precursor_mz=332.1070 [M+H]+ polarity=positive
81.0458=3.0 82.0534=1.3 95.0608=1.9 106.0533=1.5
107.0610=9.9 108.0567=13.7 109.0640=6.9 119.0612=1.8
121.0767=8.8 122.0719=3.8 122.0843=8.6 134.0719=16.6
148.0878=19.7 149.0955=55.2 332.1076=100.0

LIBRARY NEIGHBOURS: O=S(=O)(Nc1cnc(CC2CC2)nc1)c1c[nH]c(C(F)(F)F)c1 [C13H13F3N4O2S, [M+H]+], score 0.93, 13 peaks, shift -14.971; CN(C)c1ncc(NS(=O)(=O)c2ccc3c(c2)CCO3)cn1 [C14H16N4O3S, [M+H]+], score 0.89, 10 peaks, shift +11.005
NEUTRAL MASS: 331.0991
CANDIDATE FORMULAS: C16H17N3O3S (+2.0 ppm), C13H15F6NO2 (-2.9 ppm), C14H22NO4PS (-3.0 ppm), C13H21ClF3NOS (+3.9 ppm); 67 CHNOPSFCl formulas within 10 ppm
FORMULA: C16H17N3O3S
PRECURSOR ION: C16H18N3O3S+
SMILES: O=S(=O)(Nc1cnc(CC2CC2)nc1)c1ccc2c(c1)COC2
INSTRUMENT: Bruker timsTOF Pro 2
COLLISION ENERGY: 20/40/60 eV combined
CCS: 183.7
